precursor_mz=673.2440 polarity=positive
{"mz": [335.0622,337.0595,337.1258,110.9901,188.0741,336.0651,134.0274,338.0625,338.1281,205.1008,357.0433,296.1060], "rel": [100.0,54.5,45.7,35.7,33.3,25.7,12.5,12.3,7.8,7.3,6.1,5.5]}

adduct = [2M+H]+
formula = C13H24N2O4S2
smiles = O=S(=O)(CC1CCC1)NC1CCCN(S(=O)(=O)C2CC2)C1
instrument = Bruker timsTOF Pro 2
collision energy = 20/40/60 eV combined
ccs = 237.4
